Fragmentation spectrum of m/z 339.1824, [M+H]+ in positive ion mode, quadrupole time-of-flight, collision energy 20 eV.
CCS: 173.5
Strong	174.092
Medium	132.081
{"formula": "C19H22N4O2", "smiles": "C#CCCC1(CCC(=O)NC2CCN(C(C)=O)c3ccccc32)N=N1"}
